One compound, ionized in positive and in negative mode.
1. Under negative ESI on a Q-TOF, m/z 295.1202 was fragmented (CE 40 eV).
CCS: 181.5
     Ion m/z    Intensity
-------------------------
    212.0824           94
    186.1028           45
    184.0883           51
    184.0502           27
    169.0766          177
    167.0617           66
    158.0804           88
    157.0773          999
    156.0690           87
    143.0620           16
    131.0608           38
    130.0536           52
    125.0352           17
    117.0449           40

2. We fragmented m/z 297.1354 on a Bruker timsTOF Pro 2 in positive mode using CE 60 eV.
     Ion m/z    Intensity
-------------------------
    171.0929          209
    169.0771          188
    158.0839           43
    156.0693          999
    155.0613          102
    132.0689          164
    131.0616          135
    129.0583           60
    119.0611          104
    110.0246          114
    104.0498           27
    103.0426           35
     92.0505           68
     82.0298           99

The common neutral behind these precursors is 296.1275 from 295.1202 as [M-H]-, 296.1281 from 297.1354 as [M+H]+.
Provide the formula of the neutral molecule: C16H16N4O2. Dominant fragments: from the [M+H]+ precursor, 171.0929 C11H11N2+; 169.0771 C11H9N2+; 156.0693 C10H8N2+; 132.0689 C8H8N2+; 131.0616 C8H7N2+. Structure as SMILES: C1CC(c2nc3ccccc3[nH]2)N(C(=O)c2cc(C)no2)C1.
